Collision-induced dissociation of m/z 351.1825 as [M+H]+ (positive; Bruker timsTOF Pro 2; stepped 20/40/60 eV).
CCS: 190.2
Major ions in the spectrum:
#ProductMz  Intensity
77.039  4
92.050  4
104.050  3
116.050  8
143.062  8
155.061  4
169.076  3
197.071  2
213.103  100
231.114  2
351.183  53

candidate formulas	C14H27ClF4N2O (+1.2 ppm), C11H24FN8O2P (+2.4 ppm), C20H22N4O2 (+2.7 ppm), C18H21F3N4 (+9.7 ppm); 44 CHNOPSFCl formulas within 10 ppm
formula	C20H22N4O2
fragments	213.103 C13H13N2O+; 155.061 C10H7N2+; 143.062 C9H7N2+; 92.050 C6H6N+; 77.039 C6H5+
smiles	COc1ccc(C)nc1NC(=O)c1cc(C(C)C)n(-c2ccccc2)n1
